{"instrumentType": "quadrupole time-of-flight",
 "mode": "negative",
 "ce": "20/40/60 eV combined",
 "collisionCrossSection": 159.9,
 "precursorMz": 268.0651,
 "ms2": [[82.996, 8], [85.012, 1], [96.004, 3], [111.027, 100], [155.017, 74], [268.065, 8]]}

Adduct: [M-H]-
Neutral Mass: 269.0722
Precursor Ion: C12H14NO4S-
Fragments: 111.027 C6H7S-, 82.996 C4H3S-
Formula: C12H15NO4S
Rdbe: 6
Groups: carboxylic acid, amide, morpholine, thiophene
Smiles: CCc1ccsc1C(=O)N1CCOCC1C(=O)O
